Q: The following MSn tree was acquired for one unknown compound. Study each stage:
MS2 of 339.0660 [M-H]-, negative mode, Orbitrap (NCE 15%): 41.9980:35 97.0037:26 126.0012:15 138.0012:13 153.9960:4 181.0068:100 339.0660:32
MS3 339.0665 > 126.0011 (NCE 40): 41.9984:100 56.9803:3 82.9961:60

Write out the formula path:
C15H11N6O2S- -(C10H7N5O)-> C5H4NOS-
Formula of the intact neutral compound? C15H12N6O2S
Record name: N-{[3-(1-methyl-1H-1,2,3-benzotriazol-6-yl)-1,2,4-oxadiazol-5-yl]methyl}thiophene-2-carboxamide
Can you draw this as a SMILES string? Cn1nnc2ccc(-c3noc(CNC(=O)c4cccs4)n3)cc21
